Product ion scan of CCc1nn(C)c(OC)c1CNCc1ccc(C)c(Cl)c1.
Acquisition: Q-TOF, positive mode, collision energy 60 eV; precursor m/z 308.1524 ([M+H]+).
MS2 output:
mass/charge | 137.0713 | 139.0311 | 109.0756 | 138.0785 | 123.0545 | 80.0492 | 84.0441 | 111.0552
I(rel) | 1.000 | 0.804 | 0.689 | 0.582 | 0.562 | 0.437 | 0.403 | 0.360
CCS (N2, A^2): 164.8
